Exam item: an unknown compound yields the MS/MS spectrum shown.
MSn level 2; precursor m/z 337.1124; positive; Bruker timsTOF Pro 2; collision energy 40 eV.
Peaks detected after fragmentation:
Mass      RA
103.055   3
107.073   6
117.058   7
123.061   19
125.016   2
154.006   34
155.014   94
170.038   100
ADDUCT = [M+H]+
FORMULA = C17H18ClFN2O2
SMILES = N(CC(=O)NCCc1ccc(F)cc1)c1cc(Cl)ccc1OC
